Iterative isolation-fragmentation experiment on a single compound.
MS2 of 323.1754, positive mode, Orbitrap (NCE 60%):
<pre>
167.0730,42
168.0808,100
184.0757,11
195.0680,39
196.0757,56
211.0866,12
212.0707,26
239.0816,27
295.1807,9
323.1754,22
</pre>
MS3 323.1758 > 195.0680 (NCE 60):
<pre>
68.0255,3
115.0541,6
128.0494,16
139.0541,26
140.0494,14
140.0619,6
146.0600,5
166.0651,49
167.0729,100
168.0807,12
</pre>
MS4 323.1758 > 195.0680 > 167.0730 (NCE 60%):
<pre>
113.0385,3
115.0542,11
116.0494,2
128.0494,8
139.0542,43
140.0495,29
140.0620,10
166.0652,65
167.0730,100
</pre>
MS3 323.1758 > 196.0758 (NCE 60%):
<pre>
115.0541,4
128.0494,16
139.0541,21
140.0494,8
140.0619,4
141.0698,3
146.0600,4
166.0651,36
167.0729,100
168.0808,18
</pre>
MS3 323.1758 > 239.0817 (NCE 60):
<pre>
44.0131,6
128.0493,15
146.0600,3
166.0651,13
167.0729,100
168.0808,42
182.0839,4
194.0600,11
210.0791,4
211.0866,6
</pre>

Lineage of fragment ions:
C20H23N2O2+ -(C7H14NO)-> C13H9NO+ -(CO)-> C12H9N+
C20H23N2O2+ -(C7H13NO)-> C13H10NO+
C20H23N2O2+ -(C6H12)-> C14H11N2O2+
Q: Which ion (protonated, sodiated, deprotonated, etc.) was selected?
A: [M+H]+
Q: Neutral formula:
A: C20H22N2O2
Q: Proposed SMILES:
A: CCCCCCNC(=O)c1cc(-c2ccco2)nc2ccccc12
